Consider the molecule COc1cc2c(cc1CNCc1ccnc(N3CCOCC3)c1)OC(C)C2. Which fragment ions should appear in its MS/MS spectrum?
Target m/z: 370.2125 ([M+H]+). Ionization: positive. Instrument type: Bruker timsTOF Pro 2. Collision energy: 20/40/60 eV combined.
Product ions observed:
BEGIN PEAKS
(91.0548,12.9) = C7H7+
(119.0499,5.7) = C8H7O+
(119.0861,4.9) = C9H11+
(121.0662,8.6) = C8H9O+
(147.0810,24.6) = C10H11O+
(149.0968,4.3) = C10H13O+
(177.0918,100.0) = C11H13O2+
(370.2129,3.3) = C21H28N3O3+
END PEAKS
Ion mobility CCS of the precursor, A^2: 199.3
